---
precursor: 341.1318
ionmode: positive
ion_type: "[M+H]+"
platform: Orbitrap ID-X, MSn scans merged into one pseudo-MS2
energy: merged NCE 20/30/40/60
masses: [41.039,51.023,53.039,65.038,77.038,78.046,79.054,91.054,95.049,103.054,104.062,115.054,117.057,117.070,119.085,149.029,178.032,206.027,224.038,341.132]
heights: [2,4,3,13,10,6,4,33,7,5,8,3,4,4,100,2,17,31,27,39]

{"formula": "C19H20N2O2S", "smiles": "Cc1ccc(C)c(CNC(=O)c2c(C)sc3ccn(C)c(=O)c23)c1", "name": "N-[(2,5-DIMETHYLPHENYL)METHYL]-2,5-DIMETHYL-4-OXO-4H,5H-THIENO[3,2-C]PYRIDINE-3-CARBOXAMIDE"}
